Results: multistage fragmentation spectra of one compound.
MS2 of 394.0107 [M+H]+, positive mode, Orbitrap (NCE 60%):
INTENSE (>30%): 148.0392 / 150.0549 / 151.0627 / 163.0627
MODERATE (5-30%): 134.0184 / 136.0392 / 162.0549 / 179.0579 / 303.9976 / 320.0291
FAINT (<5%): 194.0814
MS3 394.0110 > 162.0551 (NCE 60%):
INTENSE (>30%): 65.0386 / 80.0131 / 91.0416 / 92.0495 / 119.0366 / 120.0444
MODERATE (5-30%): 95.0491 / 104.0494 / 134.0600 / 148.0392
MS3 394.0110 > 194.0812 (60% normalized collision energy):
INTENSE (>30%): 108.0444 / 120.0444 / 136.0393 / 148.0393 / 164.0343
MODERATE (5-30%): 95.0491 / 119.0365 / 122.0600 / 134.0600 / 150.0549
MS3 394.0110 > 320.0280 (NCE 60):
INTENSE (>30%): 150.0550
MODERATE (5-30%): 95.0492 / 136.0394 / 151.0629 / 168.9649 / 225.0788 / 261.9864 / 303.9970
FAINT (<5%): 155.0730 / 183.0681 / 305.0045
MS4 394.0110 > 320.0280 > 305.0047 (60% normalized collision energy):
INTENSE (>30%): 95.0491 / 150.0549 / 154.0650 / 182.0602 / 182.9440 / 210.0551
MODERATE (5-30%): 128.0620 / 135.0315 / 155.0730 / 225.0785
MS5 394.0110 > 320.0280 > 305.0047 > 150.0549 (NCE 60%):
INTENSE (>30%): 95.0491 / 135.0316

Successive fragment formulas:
C17H17BrNO3S+ -(C8H9BrOS)-> C9H8NO2+
C17H17BrNO3S+ -(C7H5BrS)-> C10H12NO3+
C17H17BrNO3S+ -(C2H2OS)-> C15H15BrNO2+ -(CH3)-> C14H12BrNO2+ -(C6H4Br)-> C8H8NO2+
Formula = C17H16BrNO3S
Class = Benzenoids > Benzene and substituted derivatives > Methoxybenzenes
Smiles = COc1ccc(N2C(=O)CSC2c2cccc(Br)c2)c(OC)c1
